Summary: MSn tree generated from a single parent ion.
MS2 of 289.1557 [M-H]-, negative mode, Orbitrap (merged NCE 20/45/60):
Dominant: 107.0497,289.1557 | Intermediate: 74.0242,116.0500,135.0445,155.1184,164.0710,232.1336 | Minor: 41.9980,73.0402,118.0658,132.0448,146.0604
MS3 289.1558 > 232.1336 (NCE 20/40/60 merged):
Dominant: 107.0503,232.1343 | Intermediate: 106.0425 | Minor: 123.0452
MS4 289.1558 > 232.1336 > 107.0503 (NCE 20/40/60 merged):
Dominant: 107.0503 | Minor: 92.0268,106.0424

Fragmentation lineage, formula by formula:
C16H21N2O3- -(C2H3NO)-> C14H18NO2- -(C7H11NO)-> C7H7O-
Determine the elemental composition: C16H22N2O3
SMILES: N(CC(=O)NC1CCCCC1)C(=O)c1cc(C)ccc1O
